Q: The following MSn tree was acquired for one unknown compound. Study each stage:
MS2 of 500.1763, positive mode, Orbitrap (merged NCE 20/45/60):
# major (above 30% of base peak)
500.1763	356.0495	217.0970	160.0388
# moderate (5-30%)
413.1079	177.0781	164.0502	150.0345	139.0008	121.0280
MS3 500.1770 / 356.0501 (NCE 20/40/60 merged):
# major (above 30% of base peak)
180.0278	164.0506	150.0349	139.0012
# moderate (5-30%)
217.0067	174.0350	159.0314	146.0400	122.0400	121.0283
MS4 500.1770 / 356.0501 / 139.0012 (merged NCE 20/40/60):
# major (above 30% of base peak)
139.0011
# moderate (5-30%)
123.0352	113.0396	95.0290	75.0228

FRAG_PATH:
C24H27FN5O4S+, minus C7H16N2O gives C17H11FN3O3S+
{"adduct": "[M+H]+", "formula": "C24H26FN5O4S", "smiles": "O=C(NCCCN1CCOCC1)c1ccc(OCc2nnc(C(=O)Nc3ccccc3F)s2)cc1", "name": "N-(2-FLUOROPHENYL)-5-[(4-{[3-(MORPHOLIN-4-YL)PROPYL]CARBAMOYL}PHENOXY)METHYL]-1,3,4-THIADIAZOLE-2-CARBOXAMIDE"}
